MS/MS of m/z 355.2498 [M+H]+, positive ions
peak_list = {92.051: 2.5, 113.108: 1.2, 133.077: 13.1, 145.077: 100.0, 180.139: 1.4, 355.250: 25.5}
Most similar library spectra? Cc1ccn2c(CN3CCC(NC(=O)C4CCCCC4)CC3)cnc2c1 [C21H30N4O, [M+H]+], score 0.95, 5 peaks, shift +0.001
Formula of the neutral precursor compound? C21H30N4O
Exercise: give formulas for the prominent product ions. 145.077 C9H9N2+, 133.077 C8H9N2+
Translate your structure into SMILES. Cc1ccn2c(CN3CCC(NC(=O)CC4CCCC4)CC3)cnc2c1
Assigned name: 2-cyclopentyl-N-[1-({7-methylimidazo[1,2-a]pyridin-3-yl}methyl)piperidin-4-yl]acetamide
Instrument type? Bruker timsTOF Pro 2
Which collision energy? stepped 20/40/60 eV
Collision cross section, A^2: 198.6
